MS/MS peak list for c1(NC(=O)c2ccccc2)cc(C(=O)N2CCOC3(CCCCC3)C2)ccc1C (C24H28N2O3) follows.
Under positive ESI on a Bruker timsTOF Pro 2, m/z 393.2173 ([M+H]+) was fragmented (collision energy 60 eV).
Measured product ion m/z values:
Major (30-100%):
105.034 [C7H5O+] / 210.092 [C14H12NO+] / 238.087 [C15H12NO2+]
Moderate (5-30%):
77.039 [C6H5+] / 165.071 / 167.075 [C12H9N+] / 182.097 [C13H12N+] / 184.077 [C12H10NO+] / 192.081 [C14H10N+] / 195.069 [C13H9NO+]
Minor (0-5%):
79.055 [C6H7+] / 91.055 [C7H7+] / 95.086 [C7H11+] / 107.050 [C7H7O+]
CCS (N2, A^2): 202.1
